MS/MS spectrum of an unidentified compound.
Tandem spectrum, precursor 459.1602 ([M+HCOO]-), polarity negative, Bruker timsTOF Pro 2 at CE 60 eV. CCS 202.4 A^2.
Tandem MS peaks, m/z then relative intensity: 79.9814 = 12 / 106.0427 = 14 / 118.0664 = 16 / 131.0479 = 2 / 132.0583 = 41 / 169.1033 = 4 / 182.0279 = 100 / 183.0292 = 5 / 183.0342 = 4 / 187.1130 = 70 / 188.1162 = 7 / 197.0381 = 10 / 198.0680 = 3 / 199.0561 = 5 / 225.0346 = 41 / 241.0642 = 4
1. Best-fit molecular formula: C22H26N2O4S
2. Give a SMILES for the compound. CC(NC(=O)C1CC12CC(C)(C)Oc1ccccc12)c1cccc(S(N)(=O)=O)c1
